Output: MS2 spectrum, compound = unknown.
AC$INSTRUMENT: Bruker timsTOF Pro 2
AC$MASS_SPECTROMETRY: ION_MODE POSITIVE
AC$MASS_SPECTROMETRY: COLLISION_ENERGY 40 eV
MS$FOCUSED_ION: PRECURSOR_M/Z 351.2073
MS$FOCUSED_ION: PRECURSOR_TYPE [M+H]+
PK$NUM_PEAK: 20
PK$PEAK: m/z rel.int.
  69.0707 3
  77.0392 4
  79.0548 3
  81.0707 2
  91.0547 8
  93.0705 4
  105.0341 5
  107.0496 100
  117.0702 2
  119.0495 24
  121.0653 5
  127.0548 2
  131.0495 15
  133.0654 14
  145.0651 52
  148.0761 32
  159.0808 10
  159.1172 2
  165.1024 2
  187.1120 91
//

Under [M+H]+, neutral M equals 351.2073 - 1.0073 = 350.2000 Da.
Candidate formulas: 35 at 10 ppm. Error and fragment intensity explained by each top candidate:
C19H27FN2O3 -1.6 ppm, 99%
C22H26N2O2 +1.7 ppm, 99%
C15H23FN8O +6.1 ppm, 99%
C19H30N2O2S -7.9 ppm, 99%
Tie-break: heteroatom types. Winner C22H26N2O2 (+1.7 ppm, RDBE 11); runner-up C19H27FN2O3 needs more element kinds.
Fragment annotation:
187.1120 C13H15O+, loss of C9H12N2O
148.0761 C9H10NO+, loss of C13H17NO
145.0651 C10H9O+, loss of C12H18N2O
133.0654 C9H9O+, loss of C13H18N2O
131.0495 C9H7O+, loss of C13H20N2O
119.0495 C8H7O+, loss of C14H20N2O
107.0496 C7H7O+, loss of C15H20N2O
Interpreted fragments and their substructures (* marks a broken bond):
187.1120 *C1CC2(CCCC2)Oc2ccccc21
148.0761 *CCNC(=O)c1ccccc1
107.0496 *C(=O)c1ccccc1
Output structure O=C(NCCNC1CC2(CCCC2)Oc2ccccc21)c1ccccc1, formula C22H26N2O2.
